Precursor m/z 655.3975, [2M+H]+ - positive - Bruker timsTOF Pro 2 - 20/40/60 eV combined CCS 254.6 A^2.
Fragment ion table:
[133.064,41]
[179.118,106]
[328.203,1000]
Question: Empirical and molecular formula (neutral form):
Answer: C19H25N3O2
Question: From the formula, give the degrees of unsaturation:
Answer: 9
Question: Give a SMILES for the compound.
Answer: Cc1cccc(C)c1C(=O)NC1CCc2c(nc(C)n2CCO)C1
